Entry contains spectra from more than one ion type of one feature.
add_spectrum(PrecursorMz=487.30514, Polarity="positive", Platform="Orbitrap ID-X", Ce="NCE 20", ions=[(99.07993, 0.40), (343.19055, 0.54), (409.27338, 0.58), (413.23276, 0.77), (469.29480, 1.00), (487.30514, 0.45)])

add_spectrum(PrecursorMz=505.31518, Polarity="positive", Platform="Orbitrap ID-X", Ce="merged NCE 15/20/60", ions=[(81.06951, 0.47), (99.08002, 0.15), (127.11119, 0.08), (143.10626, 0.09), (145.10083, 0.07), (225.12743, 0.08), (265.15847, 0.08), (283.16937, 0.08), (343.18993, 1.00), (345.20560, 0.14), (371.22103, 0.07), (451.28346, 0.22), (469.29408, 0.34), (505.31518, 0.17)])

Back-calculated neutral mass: 522.3190 from 487.30514 as [M+H-2H2O]+; 522.3185 from 505.31518 as [M+H-H2O]+.
Give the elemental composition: C29H46O8
Interpreted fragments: from the [M+H-H2O]+ precursor, 469.29408 C29H41O5+; 451.28346 C29H39O4+; 343.18993 C21H27O4+; 99.08002 C6H11O+; 81.06951 C6H9+
Which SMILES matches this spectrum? C(C)(C)(O)CCC(O)C(C)(O)C1CCC2(O)C3=CC(=O)C4CC(O)C(OC(C)=O)CC4(C)C3CCC12C
Proper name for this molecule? 2-O-Acetyl-20-hydroxyecdysone
Reported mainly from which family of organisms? Asteraceae
